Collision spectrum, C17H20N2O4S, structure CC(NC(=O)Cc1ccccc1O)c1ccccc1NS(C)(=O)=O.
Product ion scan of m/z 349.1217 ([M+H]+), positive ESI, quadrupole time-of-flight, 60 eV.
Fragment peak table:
strong (>30%): 119.0733 118.0655
medium (5-30%): 91.0546 107.0495 104.0499 117.0577
weak (<5%): 77.0393 79.0546
CCS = 177.9
